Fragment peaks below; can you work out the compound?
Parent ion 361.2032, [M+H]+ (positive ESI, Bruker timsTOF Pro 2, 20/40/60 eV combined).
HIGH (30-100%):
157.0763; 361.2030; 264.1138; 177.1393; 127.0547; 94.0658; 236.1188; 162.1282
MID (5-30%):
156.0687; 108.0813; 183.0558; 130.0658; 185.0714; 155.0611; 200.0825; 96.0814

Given [M+H]+, one obtains M = 361.2032 - 1.0073 = 360.1959 Da.
49 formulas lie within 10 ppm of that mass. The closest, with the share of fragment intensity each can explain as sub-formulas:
C22H24N4O +2.5 ppm, 100%
C12H22F2N10O +3.6 ppm, 85%
C15H21FN10 +6.8 ppm, 81%
Top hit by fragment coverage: C22H24N4O [+2.5 ppm, RDBE 13]
Main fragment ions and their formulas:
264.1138 C16H14N3O+, loss of C6H11N
236.1188 C15H14N3+, loss of C7H11NO
183.0558 C11H7N2O+, loss of C11H18N2
177.1393 C11H17N2+, loss of C11H8N2O
162.1282 C11H16N+, loss of C11H9N3O
157.0763 C10H9N2+, loss of C12H16N2O
156.0687 C10H8N2+, loss of C12H17N2O
108.0813 C7H10N+, loss of C15H15N3O
94.0658 C6H8N+, loss of C16H17N3O
The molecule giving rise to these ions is Cn1cccc1C1CCCCCN1C(=O)c1cnnc(-c2ccccc2)c1 (C22H24N4O).
